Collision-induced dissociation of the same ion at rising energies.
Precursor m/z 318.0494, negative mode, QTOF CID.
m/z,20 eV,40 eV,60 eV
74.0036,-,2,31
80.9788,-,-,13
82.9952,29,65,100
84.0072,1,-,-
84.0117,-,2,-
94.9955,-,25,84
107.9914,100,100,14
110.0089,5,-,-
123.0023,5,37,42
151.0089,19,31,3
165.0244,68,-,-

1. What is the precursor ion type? [M-H]-
2. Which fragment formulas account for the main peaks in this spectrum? 165.0244 C6H5N4S-, 151.0089 C5H3N4S-, 94.9955 C5H3S-, 82.9952 C4H3S-, 80.9788 C4HS-
3. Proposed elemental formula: C13H13N5OS2
4. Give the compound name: 2-[5-(thiophen-2-yl)-2H-1,2,3,4-tetrazol-2-yl]-N-[2-(thiophen-2-yl)ethyl]acetamide
5. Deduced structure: C(Cc1cccs1)NC(=O)Cn1nnc(-c2cccs2)n1
